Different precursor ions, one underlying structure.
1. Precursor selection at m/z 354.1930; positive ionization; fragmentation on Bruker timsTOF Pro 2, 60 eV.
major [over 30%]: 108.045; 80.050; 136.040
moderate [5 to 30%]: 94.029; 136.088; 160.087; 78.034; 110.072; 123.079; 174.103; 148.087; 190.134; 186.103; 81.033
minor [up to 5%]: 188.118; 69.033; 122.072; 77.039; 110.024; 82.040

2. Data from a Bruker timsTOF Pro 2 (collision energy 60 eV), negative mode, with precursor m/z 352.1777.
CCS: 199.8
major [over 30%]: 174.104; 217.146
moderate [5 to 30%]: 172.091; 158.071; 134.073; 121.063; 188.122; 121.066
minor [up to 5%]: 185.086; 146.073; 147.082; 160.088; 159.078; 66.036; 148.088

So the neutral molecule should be 353.1857 from 354.1930 as [M+H]+, 353.1850 from 352.1777 as [M-H]-.
formula: C19H23N5O2
fragments: from the [M+H]+ precursor, 136.088 C7H10N3+; 136.040 C7H6NO2+; 108.045 C6H6NO+; 94.029 C5H4NO+; 80.050 C5H6N+
smiles: O=C(c1ncoc1C1CC1)N1CC(c2nc(C3CC3)n[nH]2)C(C2CC2)C1
